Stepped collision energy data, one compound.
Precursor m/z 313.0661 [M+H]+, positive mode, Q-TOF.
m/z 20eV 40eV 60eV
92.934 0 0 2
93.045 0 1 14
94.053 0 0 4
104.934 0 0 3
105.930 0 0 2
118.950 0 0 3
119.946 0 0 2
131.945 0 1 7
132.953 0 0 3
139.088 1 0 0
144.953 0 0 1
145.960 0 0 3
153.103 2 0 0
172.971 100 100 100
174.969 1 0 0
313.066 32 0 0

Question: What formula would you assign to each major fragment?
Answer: 172.971 C5H6BrN2+; 93.045 C5H5N2+
Question: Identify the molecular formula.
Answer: C12H17BrN4O
Question: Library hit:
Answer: (4aR,7aS)-1-[(4-bromo-1-methyl-1H-pyrazol-5-yl)methyl]-octahydro-1H-pyrrolo[3,4-b]pyridin-5-one
Question: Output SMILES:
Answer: Cn1ncc(Br)c1CN1CCCC2C(=O)NCC21
